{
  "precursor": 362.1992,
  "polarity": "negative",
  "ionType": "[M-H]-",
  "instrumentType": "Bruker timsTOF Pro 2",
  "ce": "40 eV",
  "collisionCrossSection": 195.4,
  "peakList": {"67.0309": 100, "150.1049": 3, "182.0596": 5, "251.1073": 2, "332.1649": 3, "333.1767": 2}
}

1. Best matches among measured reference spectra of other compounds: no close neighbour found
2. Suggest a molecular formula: C21H25N5O
3. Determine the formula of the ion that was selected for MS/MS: C21H24N5O-
4. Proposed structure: NCC(NC(=O)c1ccn(C2CCCNC2)n1)c1ccc2ccccc2c1
